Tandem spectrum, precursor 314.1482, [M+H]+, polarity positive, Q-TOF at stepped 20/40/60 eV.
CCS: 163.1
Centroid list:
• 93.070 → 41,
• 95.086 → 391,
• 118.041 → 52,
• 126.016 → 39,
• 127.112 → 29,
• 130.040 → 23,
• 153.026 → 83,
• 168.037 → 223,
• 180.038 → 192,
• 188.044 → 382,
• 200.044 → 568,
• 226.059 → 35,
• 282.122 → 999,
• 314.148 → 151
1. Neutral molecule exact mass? 313.1402
2. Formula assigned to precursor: C15H19F3N3O+
3. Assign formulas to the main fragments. 282.122 C14H15F3N3+; 200.044 C8H5F3N3+; 95.086 C7H11+
4. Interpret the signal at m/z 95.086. C7H11+
5. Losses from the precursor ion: CH4O (methanol) to 282.122
6. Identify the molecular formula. C15H18F3N3O
7. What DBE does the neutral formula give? 7
8. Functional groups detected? methoxy; nitrile; pyridine; trifluoromethyl
9. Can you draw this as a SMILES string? COC1CCCCCC1Nc1nc(C(F)(F)F)ccc1C#N
